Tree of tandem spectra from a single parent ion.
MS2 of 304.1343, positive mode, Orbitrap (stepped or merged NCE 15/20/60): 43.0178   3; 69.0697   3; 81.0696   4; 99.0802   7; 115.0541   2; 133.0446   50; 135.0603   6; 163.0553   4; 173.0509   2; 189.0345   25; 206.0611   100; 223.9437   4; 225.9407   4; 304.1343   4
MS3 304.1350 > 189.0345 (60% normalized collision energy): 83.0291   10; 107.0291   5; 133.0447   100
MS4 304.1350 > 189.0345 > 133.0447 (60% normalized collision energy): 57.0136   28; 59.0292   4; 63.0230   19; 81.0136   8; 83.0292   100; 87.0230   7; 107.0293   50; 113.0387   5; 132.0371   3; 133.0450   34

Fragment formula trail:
C17H19FNO3+ -(C6H13NO)-> C11H6FO2+ -(C2O2)-> C9H6F+
Question: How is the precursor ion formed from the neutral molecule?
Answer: [M+H]+
Question: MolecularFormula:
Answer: C17H18FNO3
Question: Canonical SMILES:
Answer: CC1(NC(=O)c2ccc(-c3ccc(F)cc3)o2)CCOCC1
